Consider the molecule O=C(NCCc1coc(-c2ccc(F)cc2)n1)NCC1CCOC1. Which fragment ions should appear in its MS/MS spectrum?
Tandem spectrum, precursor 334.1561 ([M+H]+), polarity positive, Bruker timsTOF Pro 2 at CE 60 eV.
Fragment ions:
High (30-100%): [122.041 123.024 135.061]
Mid (5-30%): [95.029 109.045 115.054 121.045 133.045 162.072 178.067]
Low (0-5%): [146.041 161.065]
Collision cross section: 178.7
